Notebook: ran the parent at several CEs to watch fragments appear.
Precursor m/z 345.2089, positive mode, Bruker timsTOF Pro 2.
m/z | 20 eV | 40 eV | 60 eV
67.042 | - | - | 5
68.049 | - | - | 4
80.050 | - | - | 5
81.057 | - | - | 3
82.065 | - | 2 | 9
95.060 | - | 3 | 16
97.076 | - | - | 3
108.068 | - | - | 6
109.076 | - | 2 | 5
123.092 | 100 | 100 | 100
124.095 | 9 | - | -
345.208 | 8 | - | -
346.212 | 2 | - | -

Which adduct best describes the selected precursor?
[M+H]+
Key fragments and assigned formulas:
123.092 C7H11N2+, 95.060 C5H7N2+
Give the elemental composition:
C19H25FN4O
Compound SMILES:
n1(C)cc(CN2CCC(NC(=O)c3ccccc3F)CC2)c(CC)n1
